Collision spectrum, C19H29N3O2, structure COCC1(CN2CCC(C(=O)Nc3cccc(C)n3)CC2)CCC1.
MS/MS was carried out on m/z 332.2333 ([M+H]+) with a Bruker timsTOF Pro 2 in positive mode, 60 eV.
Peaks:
strong at m/z 79.0549 [C6H7+]	81.0706 [C6H9+]	92.0501 [C6H6N+]	109.0767 [C6H9N2+].
medium at m/z 77.0391 [C6H5+]	84.0812 [C5H10N+]	94.0655 [C6H8N+]	96.0819 [C6H10N+]	98.0970 [C6H12N+]	108.0811 [C7H10N+]	112.0760 [C6H10NO+]	124.0762 [C7H10NO+]	126.0925 [C7H12NO+].
weak at m/z 135.0558 [C7H7N2O+]	170.0860 [C11H10N2+]	173.1076 [C11H13N2+].
Collision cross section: 184.3
